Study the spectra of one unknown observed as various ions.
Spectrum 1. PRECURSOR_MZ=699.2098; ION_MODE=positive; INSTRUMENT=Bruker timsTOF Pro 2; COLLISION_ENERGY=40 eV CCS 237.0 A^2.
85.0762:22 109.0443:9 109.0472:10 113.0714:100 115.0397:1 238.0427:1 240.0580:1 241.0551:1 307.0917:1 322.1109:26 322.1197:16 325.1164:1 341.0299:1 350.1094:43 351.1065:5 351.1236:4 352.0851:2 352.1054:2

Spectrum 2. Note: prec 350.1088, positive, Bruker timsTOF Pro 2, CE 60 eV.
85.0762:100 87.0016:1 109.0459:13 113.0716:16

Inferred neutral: 349.1013 from 699.2098 as [2M+H]+, 349.1015 from 350.1088 as [M+H]+
FORMULA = C15H16FN5O2S
FRAGMENTS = from the [2M+H]+ precursor, 113.0714 C5H9N2O+; 109.0443 C7H6F+; 85.0762 C4H9N2+
SMILES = O=C1CN(Cc2nnc(C(=O)NCc3ccc(F)cc3)s2)CCN1
